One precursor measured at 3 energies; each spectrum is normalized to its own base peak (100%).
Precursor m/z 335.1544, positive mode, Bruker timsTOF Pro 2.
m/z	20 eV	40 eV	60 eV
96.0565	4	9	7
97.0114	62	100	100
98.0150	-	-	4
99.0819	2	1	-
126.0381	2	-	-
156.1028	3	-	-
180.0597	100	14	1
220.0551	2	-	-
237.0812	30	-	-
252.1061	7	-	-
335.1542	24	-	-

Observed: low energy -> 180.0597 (C8H10N3S+) base peak; high energy -> 97.0114 (C5H5S+) base peak.
{"adduct": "[M+H]+", "fragments": "237.0812 C10H13N4OS+; 180.0597 C8H10N3S+; 97.0114 C5H5S+", "formula": "C16H22N4O2S", "smiles": "CC(C)(C)CC(=O)NCC(=O)Nc1ccnn1Cc1ccsc1"}
